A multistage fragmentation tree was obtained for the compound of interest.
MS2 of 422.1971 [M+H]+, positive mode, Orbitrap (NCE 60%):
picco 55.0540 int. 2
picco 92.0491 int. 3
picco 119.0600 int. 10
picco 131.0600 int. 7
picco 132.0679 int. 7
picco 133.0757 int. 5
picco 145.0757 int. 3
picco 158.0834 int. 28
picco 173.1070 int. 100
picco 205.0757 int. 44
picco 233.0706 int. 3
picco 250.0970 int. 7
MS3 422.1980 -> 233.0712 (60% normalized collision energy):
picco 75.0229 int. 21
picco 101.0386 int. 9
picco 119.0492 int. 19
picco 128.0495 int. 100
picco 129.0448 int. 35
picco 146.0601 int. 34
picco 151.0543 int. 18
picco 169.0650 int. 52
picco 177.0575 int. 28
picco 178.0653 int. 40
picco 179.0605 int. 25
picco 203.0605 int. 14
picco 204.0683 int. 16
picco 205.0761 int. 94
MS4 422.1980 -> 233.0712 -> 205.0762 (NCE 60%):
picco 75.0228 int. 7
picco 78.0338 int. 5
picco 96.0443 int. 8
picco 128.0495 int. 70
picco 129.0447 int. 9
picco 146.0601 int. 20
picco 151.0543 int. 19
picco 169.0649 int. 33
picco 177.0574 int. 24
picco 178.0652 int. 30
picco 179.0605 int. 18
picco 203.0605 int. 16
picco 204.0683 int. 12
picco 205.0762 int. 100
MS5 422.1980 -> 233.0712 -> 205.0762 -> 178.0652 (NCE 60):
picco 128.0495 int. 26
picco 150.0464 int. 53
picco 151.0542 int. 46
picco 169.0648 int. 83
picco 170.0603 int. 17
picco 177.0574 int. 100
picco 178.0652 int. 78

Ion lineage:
C26H24N5O+ -(C11H15N3)-> C15H9N2O+ -(CO)-> C14H9N2+ -(CHN)-> C13H8N+
{"formula": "C26H23N5O", "smiles": "CC(C)C(NC(=O)c1cc(-c2cccnc2)nc2ccccc12)c1nc2ccccc2[nH]1"}
